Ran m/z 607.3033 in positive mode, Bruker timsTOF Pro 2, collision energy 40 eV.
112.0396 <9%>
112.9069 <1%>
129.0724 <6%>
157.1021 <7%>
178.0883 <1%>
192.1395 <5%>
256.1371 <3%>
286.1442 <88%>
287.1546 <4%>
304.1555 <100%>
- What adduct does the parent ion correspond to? [2M+H]+
- Molecule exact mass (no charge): 303.1471
- Molecular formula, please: C17H21NO4
- What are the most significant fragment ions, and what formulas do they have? 304.1555 C17H22NO4+; 286.1442 C17H20NO3+; 157.1021 C12H13+; 129.0724 C10H9+; 112.0396 C5H6NO2+
- 2D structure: O=C(O)C1CC1C(=O)NCC1(c2ccccc2)CCOCC1
